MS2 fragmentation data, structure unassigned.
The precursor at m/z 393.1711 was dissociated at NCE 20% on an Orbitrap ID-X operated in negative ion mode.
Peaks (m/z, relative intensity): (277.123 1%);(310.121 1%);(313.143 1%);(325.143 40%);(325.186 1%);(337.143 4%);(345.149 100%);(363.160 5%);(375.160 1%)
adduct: [M-H]-
formula: C21H27FO6
smiles: CC12C=CC(=O)C=C1CCC1C3CC(O)C(O)(C(=O)CO)C3(C)CC(O)C12F
name: triamcinolone
